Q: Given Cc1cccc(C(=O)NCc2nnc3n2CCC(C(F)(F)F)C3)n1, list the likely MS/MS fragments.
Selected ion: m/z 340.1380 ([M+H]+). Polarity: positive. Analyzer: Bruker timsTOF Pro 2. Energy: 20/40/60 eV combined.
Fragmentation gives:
s (30-100%): 340.1387 [C15H17F3N5O+] / 204.0750 [C8H9F3N3+] / 92.0502
m (5-30%): 192.0755 [C7H9F3N3+] / 149.0719 [C8H9N2O+] / 120.0451 [C7H6NO+]
w (0-5%): 247.0802 [C9H10F3N4O+] / 150.0530 / 130.0473 / 103.0365 [C5H5F2+] / 94.0658 / 65.0388
CCS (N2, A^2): 177.4
